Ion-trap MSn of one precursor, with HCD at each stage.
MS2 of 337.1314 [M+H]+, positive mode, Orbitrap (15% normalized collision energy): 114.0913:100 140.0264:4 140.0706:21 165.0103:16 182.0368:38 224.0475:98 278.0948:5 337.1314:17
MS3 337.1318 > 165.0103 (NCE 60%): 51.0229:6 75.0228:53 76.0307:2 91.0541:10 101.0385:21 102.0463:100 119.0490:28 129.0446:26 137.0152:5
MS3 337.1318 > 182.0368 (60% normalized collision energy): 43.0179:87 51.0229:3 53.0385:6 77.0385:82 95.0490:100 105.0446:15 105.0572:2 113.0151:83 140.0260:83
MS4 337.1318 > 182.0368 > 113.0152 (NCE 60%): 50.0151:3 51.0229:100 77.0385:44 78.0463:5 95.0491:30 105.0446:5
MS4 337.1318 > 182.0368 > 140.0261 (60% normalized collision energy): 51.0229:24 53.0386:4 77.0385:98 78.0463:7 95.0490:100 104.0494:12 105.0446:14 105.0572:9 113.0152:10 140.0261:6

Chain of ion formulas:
C17H22ClN2O3+ -(C8H16N2O2)-> C9H6ClO+
C17H22ClN2O3+ -(C8H13NO2)-> C9H9ClNO+ -(C3H3NO)-> C6H6Cl+
C17H22ClN2O3+ -(C8H13NO2)-> C9H9ClNO+ -(C2H2O)-> C7H7ClN+
1. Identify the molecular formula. C17H21ClN2O3
2. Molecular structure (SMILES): CC(=O)NC(CC(=O)N1CCOCC12CC2)c1ccc(Cl)cc1
